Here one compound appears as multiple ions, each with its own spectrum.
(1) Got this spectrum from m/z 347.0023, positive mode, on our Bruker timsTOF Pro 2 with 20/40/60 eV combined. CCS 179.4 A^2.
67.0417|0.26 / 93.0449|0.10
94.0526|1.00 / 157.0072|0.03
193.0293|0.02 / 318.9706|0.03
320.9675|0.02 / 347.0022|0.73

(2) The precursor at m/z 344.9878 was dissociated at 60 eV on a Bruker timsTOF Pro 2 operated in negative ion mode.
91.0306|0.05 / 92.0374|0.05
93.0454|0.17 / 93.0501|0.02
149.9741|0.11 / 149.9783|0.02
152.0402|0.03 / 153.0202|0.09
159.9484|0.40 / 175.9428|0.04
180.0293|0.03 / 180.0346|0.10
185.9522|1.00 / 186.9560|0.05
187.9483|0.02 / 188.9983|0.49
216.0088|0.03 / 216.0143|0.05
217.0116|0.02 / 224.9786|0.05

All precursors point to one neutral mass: 345.9950 from 347.0023 as [M+H]+, 345.9951 from 344.9878 as [M-H]-.
- Based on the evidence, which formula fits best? C13H12Cl2N2O3S
- Annotate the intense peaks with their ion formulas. from the [M+H]+ precursor, 318.9706 C11H9Cl2N2O3S+; 94.0526 C5H6N2+; 93.0449 C5H5N2+
- Inferred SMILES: CCOc1cc(Cl)c(S(=O)(=O)Nc2cccnc2)cc1Cl
- Assigned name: 2,5-dichloro-4-ethoxy-N-(pyridin-3-yl)benzene-1-sulfonamide
